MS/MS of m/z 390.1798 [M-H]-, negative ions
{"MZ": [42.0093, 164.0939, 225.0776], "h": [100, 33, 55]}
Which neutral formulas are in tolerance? C19H21N9O (+0.4 ppm), C20H35Cl2NS (+0.9 ppm), C19H29N5S2 (+1.6 ppm), C18H26ClN7O (-4.2 ppm); 40 CHNOPSFCl formulas within 5 ppm
What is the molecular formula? C19H21N9O
Major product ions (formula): 225.0776 C12H9N4O-; 164.0939 C7H10N5-
SMILES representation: CC1=C(C(=O)Nc2cccc(-c3n[nH]c(C4CC4)n3)c2)C(C)n2nnnc2N1C
Instrument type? Orbitrap ID-X
Energy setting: NCE 60%
